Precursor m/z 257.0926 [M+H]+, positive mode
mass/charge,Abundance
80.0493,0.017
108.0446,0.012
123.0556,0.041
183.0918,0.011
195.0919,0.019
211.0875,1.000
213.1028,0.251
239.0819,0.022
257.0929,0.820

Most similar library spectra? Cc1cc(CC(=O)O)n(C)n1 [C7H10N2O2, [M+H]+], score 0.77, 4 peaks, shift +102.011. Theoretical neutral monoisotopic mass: 256.0848. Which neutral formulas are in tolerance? C7H12N8OS (-0.6 ppm), C14H12N2O3 (+2.1 ppm), C8H14F2N2O5 (-6.9 ppm), C12H9FN6 (-7.6 ppm), C7H9FN8O2 (+8.1 ppm); 26 CHNOPSFCl formulas within 10 ppm. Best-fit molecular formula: C14H12N2O3. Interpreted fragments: 213.1028 C13H13N2O+, 211.0875 C13H11N2O+, 123.0556 C6H7N2O+. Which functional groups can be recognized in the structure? carboxylic acid; amide; benzene ring; pyridine. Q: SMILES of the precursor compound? O=C(NC(C(=O)O)c1ccccc1)c1ccncc1. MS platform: Bruker timsTOF Pro 2. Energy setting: 20 eV. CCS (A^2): 167.3.
